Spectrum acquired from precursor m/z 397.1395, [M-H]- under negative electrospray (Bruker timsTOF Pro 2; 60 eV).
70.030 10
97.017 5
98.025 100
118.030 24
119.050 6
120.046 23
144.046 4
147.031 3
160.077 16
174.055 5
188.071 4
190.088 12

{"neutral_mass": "398.1478", "formula": "C21H22N2O6", "fragments": "190.088 C11H12NO2-; 160.077 C10H10NO-; 120.046 C7H6NO-; 118.030 C7H4NO-; 98.025 C4H4NO2-", "smiles": "COc1ccc(N2CC(C(=O)NCc3ccc(OC)c(C(=O)O)c3)CC2=O)cc1"}
